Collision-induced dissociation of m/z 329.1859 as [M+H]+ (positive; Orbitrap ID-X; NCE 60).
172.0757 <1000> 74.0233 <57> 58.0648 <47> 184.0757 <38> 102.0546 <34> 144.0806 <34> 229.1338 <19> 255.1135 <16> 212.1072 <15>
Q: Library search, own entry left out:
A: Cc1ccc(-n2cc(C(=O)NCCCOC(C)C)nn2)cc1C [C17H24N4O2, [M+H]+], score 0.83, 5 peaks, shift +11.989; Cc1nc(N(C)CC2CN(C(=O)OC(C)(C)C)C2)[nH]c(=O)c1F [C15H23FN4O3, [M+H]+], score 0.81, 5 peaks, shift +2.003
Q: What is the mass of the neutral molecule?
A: 328.1787
Q: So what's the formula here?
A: C19H24N2O3
Q: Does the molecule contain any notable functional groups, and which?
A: carbamate; benzene ring; pyridine
Q: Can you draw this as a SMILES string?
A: CC(C)(C)OC(=O)NCCCOc1ccc(-c2ccccn2)cc1
